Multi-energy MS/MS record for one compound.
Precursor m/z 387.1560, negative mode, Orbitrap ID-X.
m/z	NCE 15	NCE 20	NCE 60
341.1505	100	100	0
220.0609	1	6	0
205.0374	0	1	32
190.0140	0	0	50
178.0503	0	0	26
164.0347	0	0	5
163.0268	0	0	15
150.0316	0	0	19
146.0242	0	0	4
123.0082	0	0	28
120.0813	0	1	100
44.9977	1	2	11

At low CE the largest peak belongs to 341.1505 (C19H21N2O4-); by high CE, 120.0813 (C8H10N-) is largest.
- Name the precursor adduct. [M+HCOO]-
- What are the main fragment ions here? 341.1505 C19H21N2O4-; 205.0374 C10H7NO4-; 178.0503 C9H8NO3-; 163.0268 C8H5NO3-; 150.0316 C8H6O3-; 120.0813 C8H10N-
- Which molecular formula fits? C19H22N2O4
- SMILES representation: COc1ccc(C(=O)NCC(=O)Nc2cc(C)cc(C)c2)cc1OC
